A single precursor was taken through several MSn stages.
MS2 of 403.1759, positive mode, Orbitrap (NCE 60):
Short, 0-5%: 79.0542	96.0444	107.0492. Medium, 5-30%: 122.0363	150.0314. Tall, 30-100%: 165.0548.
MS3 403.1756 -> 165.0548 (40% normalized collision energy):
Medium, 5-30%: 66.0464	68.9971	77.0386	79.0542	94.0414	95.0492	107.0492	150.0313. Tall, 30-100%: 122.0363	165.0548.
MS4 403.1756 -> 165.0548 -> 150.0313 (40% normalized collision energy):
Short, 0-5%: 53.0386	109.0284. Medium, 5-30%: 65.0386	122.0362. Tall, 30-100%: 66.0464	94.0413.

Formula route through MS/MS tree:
C22H27O7+ -(C13H18O4)-> C9H9O3+ -(CH3)-> C8H6O3+
{"adduct": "[M+H]+", "formula": "C22H26O7", "smiles": "CCCC1=CC2=C(CO1)C(=O)C(C)(OC(=O)c1c(C)cc(OC)cc1O)C(O)C2"}
